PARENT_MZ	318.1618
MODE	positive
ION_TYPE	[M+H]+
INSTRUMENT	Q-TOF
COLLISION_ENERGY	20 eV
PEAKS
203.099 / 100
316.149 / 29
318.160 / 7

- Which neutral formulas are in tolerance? C9H22ClF2N7O (+0.9 ppm), C17H20FN3O2 (+1.8 ppm), C12H23N5O3S (+7.5 ppm), C10H25F2N5S2 (+8.1 ppm); 29 CHNOPSFCl formulas within 10 ppm
- Molecular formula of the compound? C17H20FN3O2
- Annotated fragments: 203.099 C12H12FN2+
- Resolved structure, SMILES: Cc1cnn(-c2ccc(C(C)NC(=O)C3CCCO3)cc2F)c1
